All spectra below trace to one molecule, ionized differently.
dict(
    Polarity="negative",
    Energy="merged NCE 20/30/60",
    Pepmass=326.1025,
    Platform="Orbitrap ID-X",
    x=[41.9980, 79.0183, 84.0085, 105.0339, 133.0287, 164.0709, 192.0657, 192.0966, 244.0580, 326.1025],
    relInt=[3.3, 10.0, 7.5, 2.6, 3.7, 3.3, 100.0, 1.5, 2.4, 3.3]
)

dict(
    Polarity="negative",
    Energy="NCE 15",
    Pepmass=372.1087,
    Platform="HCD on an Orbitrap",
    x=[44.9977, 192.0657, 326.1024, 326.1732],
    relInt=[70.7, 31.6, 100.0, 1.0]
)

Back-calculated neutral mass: 327.1098 from 326.1025 as [M-H]-, 327.1105 from 372.1087 as [M+HCOO]-.
Based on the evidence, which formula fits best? C18H17NO5. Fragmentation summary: from the [M+HCOO]- precursor, 326.1024 C18H16NO5-, 192.0657 C10H10NO3-. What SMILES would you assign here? COc1cccc(C(=O)NCC(O)c2ccc(-c3ccco3)o2)c1.
